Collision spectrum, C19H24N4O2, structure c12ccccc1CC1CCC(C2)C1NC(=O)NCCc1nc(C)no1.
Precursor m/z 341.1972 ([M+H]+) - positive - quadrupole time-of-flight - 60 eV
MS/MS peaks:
**abundant [above 30% of base peak]** 99.056 129.070
**less abundant [5-30%]** 128.063 141.071 91.055 117.071 115.055 127.055 154.078 143.086 169.102
**low abundance [below 5%]** 105.070 111.056
